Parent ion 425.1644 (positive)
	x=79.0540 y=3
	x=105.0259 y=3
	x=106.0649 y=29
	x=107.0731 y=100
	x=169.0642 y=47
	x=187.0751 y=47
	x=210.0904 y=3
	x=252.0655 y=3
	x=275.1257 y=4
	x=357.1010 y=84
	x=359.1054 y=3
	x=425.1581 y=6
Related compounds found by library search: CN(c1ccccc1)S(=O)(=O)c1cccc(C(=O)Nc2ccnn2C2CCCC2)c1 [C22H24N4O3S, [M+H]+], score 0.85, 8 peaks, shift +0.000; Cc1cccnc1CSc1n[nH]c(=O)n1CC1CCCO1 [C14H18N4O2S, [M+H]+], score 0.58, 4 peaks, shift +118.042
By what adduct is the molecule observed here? [M+H]+
Which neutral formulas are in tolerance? C22H24N4O3S (+0.5 ppm), C12H30FN4O7PS (+3.4 ppm), C23H25N2O4P (+4.5 ppm), C19H26Cl2N6O (+6.2 ppm); 197 CHNOPSFCl formulas within 10 ppm
Deduce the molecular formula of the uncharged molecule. C22H24N4O3S
Looking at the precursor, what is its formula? C22H25N4O3S+
Q: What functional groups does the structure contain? amide; aniline nitrogen; sulfonamide; benzene ring; pyrazole
Translate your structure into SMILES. CC(C1CC1)n1nccc1NC(=O)c1cccc(S(=O)(=O)N(C)c2ccccc2)c1
Which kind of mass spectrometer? Bruker timsTOF Pro 2
Collision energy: stepped 20/40/60 eV
CCS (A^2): 197.8
